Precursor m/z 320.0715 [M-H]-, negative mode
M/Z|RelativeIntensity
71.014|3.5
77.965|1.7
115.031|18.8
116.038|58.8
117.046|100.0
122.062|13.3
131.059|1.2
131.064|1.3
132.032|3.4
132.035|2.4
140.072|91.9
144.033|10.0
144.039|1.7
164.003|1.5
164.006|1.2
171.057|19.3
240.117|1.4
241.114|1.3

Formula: C14H15N3O4S
Precursor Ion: C14H14N3O4S-
Fragments: 140.072 C7H10NO2-; 122.062 C7H8NO-; 117.046 C7H5N2-; 116.038 C7H4N2-; 115.031 C7H3N2-
Smiles: O=C(O)C1CC2CCC1N2S(=O)(=O)c1c[nH]c2ncccc12
Instrument: Bruker timsTOF Pro 2
Collision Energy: 60 eV
Ccs: 164.5
